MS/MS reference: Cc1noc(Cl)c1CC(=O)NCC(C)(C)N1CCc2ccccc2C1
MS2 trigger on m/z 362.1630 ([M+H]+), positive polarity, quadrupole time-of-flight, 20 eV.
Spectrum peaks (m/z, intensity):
72.0808; 0.059 = C4H10N+ / 134.0969; 0.425 = C9H12N+ / 188.1440; 0.024 = C13H18N+ / 229.0746; 0.652 = C10H14ClN2O2+ / 362.1635; 1.000 = C19H25ClN3O2+
